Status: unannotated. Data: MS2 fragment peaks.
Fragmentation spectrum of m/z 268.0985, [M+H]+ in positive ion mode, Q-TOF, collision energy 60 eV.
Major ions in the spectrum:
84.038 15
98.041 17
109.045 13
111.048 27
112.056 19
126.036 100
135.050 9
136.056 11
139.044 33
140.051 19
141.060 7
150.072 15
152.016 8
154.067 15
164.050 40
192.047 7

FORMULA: C13H14FNO4
NAME: 1-[(3-fluoro-4-methoxyphenyl)(methyl)carbamoyl]cyclopropane-1-carboxylic acid
SMILES: c1cc(OC)c(F)cc1N(C)C(=O)C1(C(=O)O)CC1
